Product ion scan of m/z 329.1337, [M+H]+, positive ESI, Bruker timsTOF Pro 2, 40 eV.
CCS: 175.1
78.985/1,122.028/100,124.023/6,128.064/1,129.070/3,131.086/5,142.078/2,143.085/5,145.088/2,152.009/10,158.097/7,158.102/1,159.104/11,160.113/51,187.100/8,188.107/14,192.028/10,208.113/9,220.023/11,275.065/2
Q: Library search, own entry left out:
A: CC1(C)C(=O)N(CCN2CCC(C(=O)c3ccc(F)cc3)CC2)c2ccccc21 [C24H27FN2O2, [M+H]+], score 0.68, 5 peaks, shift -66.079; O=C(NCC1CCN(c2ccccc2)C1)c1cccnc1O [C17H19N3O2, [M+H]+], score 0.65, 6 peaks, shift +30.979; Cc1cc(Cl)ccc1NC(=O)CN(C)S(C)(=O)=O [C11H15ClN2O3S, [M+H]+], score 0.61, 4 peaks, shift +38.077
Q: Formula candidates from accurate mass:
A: C15H21FN2O3S (+2.2 ppm), C13H23F3N2S2 (+2.9 ppm), C26H16 (+3.7 ppm), C9H22Cl2N8O (-9.0 ppm); 58 CHNOPSFCl formulas within 10 ppm
Q: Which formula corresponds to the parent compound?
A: C15H21FN2O3S
Q: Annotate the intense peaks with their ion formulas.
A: 208.113 C12H15FNO+; 188.107 C12H14NO+; 158.097 C11H12N+; 143.085 C11H11+; 131.086 C10H11+; 122.028 C3H8NO2S+
Q: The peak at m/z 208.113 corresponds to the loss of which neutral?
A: C3H7NO2S
Q: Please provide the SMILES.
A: Cc1ccccc1C1(F)CCN(C(=O)CN(C)S(C)(=O)=O)C1
